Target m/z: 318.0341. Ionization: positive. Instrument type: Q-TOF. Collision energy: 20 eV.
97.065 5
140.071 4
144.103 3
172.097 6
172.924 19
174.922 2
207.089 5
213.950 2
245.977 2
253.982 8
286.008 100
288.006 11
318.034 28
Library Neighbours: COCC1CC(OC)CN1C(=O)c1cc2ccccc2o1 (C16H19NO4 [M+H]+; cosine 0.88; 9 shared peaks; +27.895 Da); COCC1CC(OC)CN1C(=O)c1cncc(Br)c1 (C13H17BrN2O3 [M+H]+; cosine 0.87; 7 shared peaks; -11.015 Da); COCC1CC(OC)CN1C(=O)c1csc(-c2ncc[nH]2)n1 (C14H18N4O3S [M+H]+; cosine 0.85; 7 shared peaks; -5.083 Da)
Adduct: [M+H]+
Formula: C12H16BrNO4
Precursor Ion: C12H17BrNO4+
Smiles: COCC1CC(OC)CN1C(=O)c1occc1Br
